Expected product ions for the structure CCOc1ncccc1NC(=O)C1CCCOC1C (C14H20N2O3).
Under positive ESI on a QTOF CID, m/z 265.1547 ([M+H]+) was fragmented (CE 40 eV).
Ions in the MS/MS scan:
dominant, >30%: 111.0559 [C5H7N2O+]. intermediate, 5-30%: 81.0706 [C6H9+],93.0454 [C5H5N2+],99.0811 [C6H11O+],110.0480 [C5H6N2O+],137.0353 [C6H5N2O2+],147.0556 [C8H7N2O+],175.0869 [C10H11N2O+]. minor, <5%: 79.0548 [C6H7+],109.0657 [C7H9O+],119.0243 [C6H3N2O+],121.0402 [C6H5N2O+],137.0711 [C7H9N2O+],173.0713 [C10H9N2O+].
CCS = 161.6
